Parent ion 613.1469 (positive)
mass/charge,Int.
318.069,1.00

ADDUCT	[2M+Na]+
FORMULA	C13H14FN3O2S
PRECURSOR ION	C26H28F2N6NaO4S2+
INSTRUMENT	Bruker timsTOF Pro 2
COLLISION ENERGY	20 eV
CCS	292.7
